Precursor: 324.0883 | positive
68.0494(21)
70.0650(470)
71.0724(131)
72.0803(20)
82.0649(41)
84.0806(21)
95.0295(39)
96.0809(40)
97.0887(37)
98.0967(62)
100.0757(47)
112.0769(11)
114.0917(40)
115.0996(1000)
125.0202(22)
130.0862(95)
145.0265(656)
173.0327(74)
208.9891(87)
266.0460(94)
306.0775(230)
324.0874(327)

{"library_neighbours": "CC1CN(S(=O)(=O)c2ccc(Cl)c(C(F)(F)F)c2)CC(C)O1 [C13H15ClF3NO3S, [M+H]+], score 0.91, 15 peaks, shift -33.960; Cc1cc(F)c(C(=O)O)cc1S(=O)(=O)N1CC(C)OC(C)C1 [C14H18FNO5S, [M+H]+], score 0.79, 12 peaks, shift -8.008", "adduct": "[M+H]+", "formula": "C13H16F3NO3S", "precursor_ion": "C13H17F3NO3S+", "groups": "sulfonamide, benzene ring, morpholine, trifluoromethyl", "smiles": "CC1CN(S(=O)(=O)c2ccc(C(F)(F)F)cc2)CC(C)O1", "instrument": "Bruker timsTOF Pro 2", "collision_energy": "stepped 20/40/60 eV", "ccs": "166.5"}
